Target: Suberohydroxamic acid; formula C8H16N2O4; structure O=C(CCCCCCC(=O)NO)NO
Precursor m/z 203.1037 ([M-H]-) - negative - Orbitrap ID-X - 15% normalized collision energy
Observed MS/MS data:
dominant, >30%: m/z 41.9981, 111.0811, 203.1033
intermediate, 5-30%: m/z 172.0975, 173.0816
minor, <5%: m/z 142.0870, 170.0818, 187.0846
